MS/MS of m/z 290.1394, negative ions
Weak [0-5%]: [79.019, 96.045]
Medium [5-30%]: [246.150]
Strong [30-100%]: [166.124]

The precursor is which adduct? [M-H]-
What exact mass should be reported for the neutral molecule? 291.1471
Candidate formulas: C14H23F2NOS (-0.6 ppm), C16H21NO4 (-1.3 ppm), C9H18FN7O3 (+4.0 ppm), C9H18F5N5 (-5.4 ppm), C12H17N7O2 (+7.9 ppm); 17 CHNOPSFCl formulas within 10 ppm
What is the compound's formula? C16H21NO4
Which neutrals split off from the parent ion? CO2 (carbon dioxide) to 246.150
Annotation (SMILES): OC(=O)c1occc1CNC(=O)C1CC1C1CCCCC1
Identify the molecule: 3-{[(2-cyclohexylcyclopropyl)formamido]methyl}furan-2-carboxylic acid
MS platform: Bruker timsTOF Pro 2
CE: 40 eV
Collision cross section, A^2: 187.3
